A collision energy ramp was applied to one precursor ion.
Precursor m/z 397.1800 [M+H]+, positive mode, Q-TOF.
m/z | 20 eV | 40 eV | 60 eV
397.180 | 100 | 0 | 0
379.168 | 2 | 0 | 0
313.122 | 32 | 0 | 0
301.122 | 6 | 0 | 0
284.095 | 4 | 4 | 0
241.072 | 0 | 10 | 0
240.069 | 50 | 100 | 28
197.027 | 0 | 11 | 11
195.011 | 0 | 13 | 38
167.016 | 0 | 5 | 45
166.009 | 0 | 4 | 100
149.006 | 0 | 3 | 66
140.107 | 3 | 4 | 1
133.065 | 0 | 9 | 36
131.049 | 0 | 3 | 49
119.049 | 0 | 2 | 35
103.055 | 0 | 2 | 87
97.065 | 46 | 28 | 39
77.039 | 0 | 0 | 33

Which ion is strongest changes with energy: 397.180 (C19H29N2O5S+) at the low end, 166.009 (C8H6O2S+) at the high end.
fragments: 313.122 C14H21N2O4S+; 240.069 C11H14NO3S+; 197.027 C9H9O3S+; 195.011 C9H7O3S+; 167.016 C8H7O2S+; 166.009 C8H6O2S+; 149.006 C8H5OS+; 133.065 C9H9O+
formula: C19H28N2O5S
smiles: Cc1cc(C(=O)N2CCOC3(CCCOC3)C2)cc(S(=O)(=O)N(C)C)c1C
